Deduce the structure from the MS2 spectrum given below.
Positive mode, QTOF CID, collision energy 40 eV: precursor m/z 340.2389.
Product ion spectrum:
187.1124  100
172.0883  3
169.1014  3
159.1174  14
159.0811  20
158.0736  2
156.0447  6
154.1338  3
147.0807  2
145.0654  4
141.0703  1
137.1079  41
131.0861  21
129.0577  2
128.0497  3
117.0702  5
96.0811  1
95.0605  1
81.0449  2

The [M+H]+ assignment implies a neutral mass of 340.2389 - 1.0073 = 339.2316 Da.
Formula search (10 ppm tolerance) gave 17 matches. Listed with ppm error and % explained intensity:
C13H31ClFN7 +0.8 ppm, 57%
C21H29N3O +1.7 ppm, 100%
C18H30FN3O2 -1.7 ppm, 40%
C11H27F2N9O +2.8 ppm, 52%
C21H29N3O explains the most fragment signal, so it is taken as the formula (+1.7 ppm, 9 rings plus double bonds).
Peak-by-peak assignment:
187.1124 C13H15O+, loss of C8H15N3
159.1174 C12H15+, loss of C9H15N3O
159.0811 C11H11O+, loss of C10H19N3
137.1079 C8H13N2+, loss of C13H17NO
131.0861 C10H11+, loss of C11H19N3O
Assigned: N-{[1-(2-methylpropyl)-1H-imidazol-2-yl]methyl}-2H,3H,4H,5H,7H,8H,9H-indeno[5,6-b]oxepin-5-amine / C21H29N3O / CC(C)Cn1ccnc1CNC1CCCOc2cc3c(cc21)CCC3
